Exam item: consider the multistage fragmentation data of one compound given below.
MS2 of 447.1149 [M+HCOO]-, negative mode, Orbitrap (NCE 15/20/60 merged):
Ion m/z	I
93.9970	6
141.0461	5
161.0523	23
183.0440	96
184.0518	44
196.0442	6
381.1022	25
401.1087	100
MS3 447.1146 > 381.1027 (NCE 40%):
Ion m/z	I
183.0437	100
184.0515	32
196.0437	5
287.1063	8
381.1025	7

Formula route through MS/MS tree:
C20H20FN4O5S- -(CH3FO2)-> C19H17N4O3S-
FORMULA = C19H19FN4O3S
SMILES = CNS(=O)(=O)c1cccc(C(C)NC(=O)c2cn[nH]c2-c2ccccc2F)c1
